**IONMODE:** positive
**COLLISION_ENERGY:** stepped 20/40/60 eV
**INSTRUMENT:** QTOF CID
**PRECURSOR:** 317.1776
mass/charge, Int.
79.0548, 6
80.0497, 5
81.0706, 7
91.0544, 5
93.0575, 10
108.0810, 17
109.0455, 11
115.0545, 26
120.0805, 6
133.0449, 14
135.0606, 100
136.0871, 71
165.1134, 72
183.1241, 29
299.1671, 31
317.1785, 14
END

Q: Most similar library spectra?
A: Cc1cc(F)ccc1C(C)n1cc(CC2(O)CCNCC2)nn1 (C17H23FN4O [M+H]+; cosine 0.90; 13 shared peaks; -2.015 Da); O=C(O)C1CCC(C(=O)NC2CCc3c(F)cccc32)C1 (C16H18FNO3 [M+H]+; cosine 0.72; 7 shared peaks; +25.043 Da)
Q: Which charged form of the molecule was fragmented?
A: [M+H]+
Q: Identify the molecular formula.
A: C17H21FN4O
Q: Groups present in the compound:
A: alcohol; secondary amine; benzene ring; piperidine; aryl fluoride
Q: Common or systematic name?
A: 4-({1-[(1S)-4-fluoro-2,3-dihydro-1H-inden-1-yl]-1H-1,2,3-triazol-4-yl}methyl)piperidin-4-ol
Q: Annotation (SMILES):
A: C1Cc2c(F)cccc2C1n1cc(CC2(O)CCNCC2)nn1
